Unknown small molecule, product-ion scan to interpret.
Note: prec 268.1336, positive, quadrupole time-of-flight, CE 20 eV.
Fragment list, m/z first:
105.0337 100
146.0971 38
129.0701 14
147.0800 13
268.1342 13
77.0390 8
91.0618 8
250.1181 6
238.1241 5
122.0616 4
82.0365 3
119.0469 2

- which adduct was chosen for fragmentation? [M+H-2H2O]+
- Determine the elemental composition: C17H21NO4
- Proposed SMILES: CCOC1CC2CCC(C1)N2C(=O)c1ccc(C(=O)O)cc1
